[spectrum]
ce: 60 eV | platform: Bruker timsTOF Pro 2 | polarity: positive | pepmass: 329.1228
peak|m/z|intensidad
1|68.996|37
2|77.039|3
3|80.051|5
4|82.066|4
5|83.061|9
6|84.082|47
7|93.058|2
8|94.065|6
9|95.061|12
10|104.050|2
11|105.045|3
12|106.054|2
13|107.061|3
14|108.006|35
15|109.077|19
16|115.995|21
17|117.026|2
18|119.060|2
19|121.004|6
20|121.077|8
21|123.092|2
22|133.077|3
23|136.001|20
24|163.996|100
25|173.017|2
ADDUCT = [M+H]+
PRECURSOR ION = C14H16F3N4O2+
FRAGMENTS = 163.996 C5HF3NO2+, 84.082 C5H10N+, 68.996 CF3+
FORMULA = C14H15F3N4O2
NAME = 4-(3-methyl-1H-pyrazol-4-yl)-1-[3-(trifluoromethyl)-1,2-oxazole-4-carbonyl]piperidine
SMILES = Cc1n[nH]cc1C1CCN(C(=O)c2conc2C(F)(F)F)CC1
